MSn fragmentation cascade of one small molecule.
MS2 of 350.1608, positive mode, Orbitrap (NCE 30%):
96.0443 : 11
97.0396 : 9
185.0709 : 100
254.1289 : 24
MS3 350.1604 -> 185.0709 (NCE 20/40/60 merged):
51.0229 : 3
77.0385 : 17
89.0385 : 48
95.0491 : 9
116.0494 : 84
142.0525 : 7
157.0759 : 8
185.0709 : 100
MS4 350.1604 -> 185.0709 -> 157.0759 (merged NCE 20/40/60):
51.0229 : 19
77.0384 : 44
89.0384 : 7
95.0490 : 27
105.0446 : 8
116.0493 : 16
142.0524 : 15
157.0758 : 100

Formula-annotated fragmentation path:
C19H20N5O2+ -(C8H11N3O)-> C11H9N2O+ -(CO)-> C10H9N2+
Precursor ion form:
[M+H]+
Based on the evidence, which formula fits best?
C19H19N5O2
Predicted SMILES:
Cn1nc(-c2ccccc2)cc1C(=O)N1CCC(Oc2ccncn2)C1
